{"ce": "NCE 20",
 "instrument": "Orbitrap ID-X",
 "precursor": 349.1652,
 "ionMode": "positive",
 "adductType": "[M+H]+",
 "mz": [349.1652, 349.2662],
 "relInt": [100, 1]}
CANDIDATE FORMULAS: C20H20N4O2 (-2.0 ppm), C14H25ClF4N2O (-3.5 ppm), C15H23F3N4S (-4.7 ppm); 32 CHNOPSFCl formulas within 5 ppm
FORMULA: C20H20N4O2
